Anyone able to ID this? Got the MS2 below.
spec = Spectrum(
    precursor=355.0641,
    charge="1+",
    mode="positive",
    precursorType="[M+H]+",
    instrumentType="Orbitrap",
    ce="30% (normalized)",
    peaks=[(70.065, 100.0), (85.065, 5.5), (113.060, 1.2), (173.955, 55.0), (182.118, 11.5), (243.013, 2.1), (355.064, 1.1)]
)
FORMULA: C15H19BrN2O3
SMILES: c1(Br)cnccc1OC1CCN(C(=O)C2CCOCC2)C1
